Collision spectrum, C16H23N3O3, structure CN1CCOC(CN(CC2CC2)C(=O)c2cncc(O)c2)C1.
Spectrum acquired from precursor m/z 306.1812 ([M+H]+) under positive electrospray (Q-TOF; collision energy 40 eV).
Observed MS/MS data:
ProductMz	70.0667	71.0737	82.0660	84.0819	86.0970	94.0292	96.0819	100.0755	112.0770	114.0922	122.0241	124.0401	135.0560	148.0771	151.0510	166.0506	178.0869	205.0973	252.1343
Intensity	4	3	4	8	15	68	11	6	27	100	97	7	5	5	8	4	5	8	9
Collision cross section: 180.4
